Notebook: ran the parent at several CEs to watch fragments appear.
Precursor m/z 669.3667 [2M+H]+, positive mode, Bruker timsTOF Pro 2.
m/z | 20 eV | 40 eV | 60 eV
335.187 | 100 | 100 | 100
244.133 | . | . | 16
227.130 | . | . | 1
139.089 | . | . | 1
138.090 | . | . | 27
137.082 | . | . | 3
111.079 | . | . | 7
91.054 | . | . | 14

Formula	C20H22N4O
Smiles	Cc1nnc2n1CCN(Cc1ccc(OCc3ccccc3)cc1)C2
